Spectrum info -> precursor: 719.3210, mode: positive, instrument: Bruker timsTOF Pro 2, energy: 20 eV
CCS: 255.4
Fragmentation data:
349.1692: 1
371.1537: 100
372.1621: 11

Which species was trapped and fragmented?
[2M+Na]+
MolecularFormula:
C19H22F2N2O2
